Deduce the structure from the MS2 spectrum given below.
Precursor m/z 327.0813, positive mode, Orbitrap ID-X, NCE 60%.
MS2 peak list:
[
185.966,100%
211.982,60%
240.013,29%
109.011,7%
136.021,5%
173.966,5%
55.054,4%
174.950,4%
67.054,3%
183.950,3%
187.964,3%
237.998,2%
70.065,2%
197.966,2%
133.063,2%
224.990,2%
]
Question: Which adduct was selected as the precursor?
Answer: [M+H]+
Question: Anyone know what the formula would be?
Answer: C13H19BrN4O
Question: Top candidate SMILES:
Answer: OC1CCN(C2CCN(c3ncc(Br)cn3)CC2)C1
